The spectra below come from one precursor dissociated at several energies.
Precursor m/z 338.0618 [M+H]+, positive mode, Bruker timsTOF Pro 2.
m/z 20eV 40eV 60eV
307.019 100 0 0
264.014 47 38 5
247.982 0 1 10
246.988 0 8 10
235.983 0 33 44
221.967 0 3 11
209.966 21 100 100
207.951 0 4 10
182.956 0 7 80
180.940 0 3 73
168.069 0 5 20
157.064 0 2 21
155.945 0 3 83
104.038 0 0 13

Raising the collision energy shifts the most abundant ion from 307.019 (C12H12BrN4O+) to 209.966 (C7H5BrN3+).
What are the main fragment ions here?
307.019 C12H12BrN4O+; 264.014 C11H11BrN3+; 247.982 C10H7BrN3+; 235.983 C9H7BrN3+; 221.967 C8H5BrN3+; 209.966 C7H5BrN3+; 207.951 C7H3BrN3+; 182.956 C6H4BrN2+
Elemental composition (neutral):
C13H16BrN5O
Proposed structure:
CNC(=O)NC1CCN(c2ncc(Br)cc2C#N)CC1
Putative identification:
1-[1-(5-bromo-3-cyanopyridin-2-yl)piperidin-4-yl]-3-methylurea
